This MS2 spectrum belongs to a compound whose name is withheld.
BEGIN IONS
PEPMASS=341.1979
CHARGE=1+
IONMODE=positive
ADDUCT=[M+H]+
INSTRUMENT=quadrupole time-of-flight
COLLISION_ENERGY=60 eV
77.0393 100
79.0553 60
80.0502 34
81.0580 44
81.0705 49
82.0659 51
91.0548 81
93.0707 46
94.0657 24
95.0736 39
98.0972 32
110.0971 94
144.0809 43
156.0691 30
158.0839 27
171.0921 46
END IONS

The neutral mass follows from [M+H]+ as 341.1979 - 1.0073 = 340.1906 Da.
My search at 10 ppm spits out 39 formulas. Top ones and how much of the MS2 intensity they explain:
C12H24N10S 0.0 ppm, 100%
C19H24N4O2 +2.1 ppm, 100%
C24H24N2 -9.8 ppm, 100%
C15H20N10 +9.9 ppm, 100%
Both C19H24N4O2 and C24H24N2 annotate the same product ions, yet the formula is C19H24N4O2 (+2.1 ppm, RDBE 10).
Can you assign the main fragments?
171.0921 C11H11N2+, loss of C8H14N2O2
110.0971 C7H12N+, loss of C12H13N3O2
91.0548 C7H7+, loss of C12H18N4O2; benzyl/tropylium
82.0659 C5H8N+, loss of C14H17N3O2
81.0705 C6H9+, loss of C13H16N4O2
79.0553 C6H7+, loss of C13H18N4O2
77.0393 C6H5+, loss of C13H20N4O2; phenyl
On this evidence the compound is 3-(2-cyclopropyloxolan-3-yl)-1-{2-[4-(1H-pyrazol-1-yl)phenyl]ethyl}urea (C19H24N4O2), SMILES O=C(NCCc1ccc(-n2cccn2)cc1)NC1CCOC1C1CC1.
